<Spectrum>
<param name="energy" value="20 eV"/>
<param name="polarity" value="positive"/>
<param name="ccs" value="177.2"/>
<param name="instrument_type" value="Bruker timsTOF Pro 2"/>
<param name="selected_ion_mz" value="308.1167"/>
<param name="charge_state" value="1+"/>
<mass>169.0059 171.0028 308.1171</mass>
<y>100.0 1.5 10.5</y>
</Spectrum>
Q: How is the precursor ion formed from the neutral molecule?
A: [M+H]+
Q: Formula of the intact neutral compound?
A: C15H18ClN3O2
Q: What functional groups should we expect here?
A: amide, methoxy, benzene ring, pyrazole, aryl chloride
Q: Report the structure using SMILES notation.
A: COc1cc(Cl)ccc1C(=O)NCCCc1cnn(C)c1
